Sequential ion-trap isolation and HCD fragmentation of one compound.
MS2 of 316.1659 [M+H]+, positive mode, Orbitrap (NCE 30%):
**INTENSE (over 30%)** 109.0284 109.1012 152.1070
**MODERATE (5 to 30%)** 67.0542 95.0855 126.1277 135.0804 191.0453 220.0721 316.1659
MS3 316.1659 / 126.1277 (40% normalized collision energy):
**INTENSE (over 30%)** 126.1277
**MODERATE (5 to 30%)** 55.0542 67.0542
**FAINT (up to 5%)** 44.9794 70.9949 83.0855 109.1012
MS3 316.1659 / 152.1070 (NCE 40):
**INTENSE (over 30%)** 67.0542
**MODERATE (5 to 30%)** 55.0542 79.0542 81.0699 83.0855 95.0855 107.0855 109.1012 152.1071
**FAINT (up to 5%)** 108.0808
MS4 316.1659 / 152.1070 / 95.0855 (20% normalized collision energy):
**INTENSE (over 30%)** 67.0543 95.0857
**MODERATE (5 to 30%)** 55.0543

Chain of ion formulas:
C17H22N3O3+, minus C9H6N2O3 gives C8H16N+
C17H22N3O3+, minus C8H8N2O2 gives C9H14NO+, minus C2H3NO gives C7H11+
Formula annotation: C17H21N3O3
Please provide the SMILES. Cc1occc1-c1cc(NC(=O)N2CC3CCCCC3C2)no1
